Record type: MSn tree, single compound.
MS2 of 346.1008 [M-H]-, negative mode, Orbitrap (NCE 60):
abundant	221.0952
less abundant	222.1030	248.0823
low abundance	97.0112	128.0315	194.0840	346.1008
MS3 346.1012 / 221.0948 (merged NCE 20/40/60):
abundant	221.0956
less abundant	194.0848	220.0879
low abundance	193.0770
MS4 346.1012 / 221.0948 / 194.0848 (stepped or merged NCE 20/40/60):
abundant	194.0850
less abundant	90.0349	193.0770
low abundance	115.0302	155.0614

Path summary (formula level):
C20H16N3OS-, minus C6H5OS gives C14H11N3-, minus CHN gives C13H10N2-
1. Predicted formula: C20H17N3OS
2. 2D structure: Cc1ccc2nc(-c3ccc(NC(=O)Cc4cccs4)cc3)[nH]c2c1
